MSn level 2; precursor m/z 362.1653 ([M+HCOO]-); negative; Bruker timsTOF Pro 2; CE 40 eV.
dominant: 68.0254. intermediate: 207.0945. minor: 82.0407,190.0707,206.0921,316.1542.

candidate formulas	C15H27NO4S (+3.2 ppm), C16H20FN5O (+6.0 ppm), C8H24FN7O3S (+8.1 ppm); 21 CHNOPSFCl formulas within 10 ppm
formula	C16H20FN5O
name	3-{[1-(3-fluorophenyl)cyclopropyl]methyl}-1-[1-(1H-1,2,4-triazol-1-yl)propan-2-yl]urea
smiles	C(C(C)NC(=O)NCC1(c2cccc(F)c2)CC1)n1cncn1
